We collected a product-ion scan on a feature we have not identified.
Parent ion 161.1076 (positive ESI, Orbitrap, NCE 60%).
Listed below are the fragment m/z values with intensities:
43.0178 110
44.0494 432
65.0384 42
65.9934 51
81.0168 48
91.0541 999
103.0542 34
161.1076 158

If [M+H]+ is correct, the neutral compound is 161.1076 - 1.0073 = 160.1003 Da.
Only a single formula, C10H12N2, lies within 5 ppm of the measured mass (+1.7 ppm, RDBE 6).
Can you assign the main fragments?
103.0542 C8H7+, loss of C2H6N2
91.0541 C7H7+, loss of C3H6N2; benzyl/tropylium
44.0494 C2H6N+, loss of C8H7N
Substructure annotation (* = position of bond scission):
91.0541 *Cc1ccccc1
Which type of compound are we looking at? Benzenoids > Benzene and substituted derivatives
What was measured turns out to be c1ccc(CC2=NCCN2)cc1, i.e. C10H12N2.
